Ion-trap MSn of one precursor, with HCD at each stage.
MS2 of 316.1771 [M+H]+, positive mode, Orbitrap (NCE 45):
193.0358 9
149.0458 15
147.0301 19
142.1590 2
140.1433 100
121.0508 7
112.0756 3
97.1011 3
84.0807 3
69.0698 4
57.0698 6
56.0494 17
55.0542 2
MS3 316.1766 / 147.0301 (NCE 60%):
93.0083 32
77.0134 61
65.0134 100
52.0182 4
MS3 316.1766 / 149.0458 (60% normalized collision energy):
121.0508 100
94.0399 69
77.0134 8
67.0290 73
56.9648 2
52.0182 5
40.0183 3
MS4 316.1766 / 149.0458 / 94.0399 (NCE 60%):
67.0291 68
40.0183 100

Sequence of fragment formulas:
C16H22N5O2+, minus C10H19NO gives C6H3N4O+
C16H22N5O2+, minus C10H17NO gives C6H5N4O+, minus C2HNO gives C4H4N3+
{"formula": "C16H21N5O2", "smiles": "CC(C)(C)C1CCN(C(=O)c2nc3cncnc3[nH]c2=O)CC1"}
